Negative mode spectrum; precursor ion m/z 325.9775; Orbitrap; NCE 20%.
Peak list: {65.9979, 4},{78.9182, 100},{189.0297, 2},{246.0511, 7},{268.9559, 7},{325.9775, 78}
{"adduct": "[M-H]-", "formula": "C11H10BrN3O4", "smiles": "Cn1c(NC(=O)c2ccc(Br)o2)cc(=O)n(C)c1=O"}
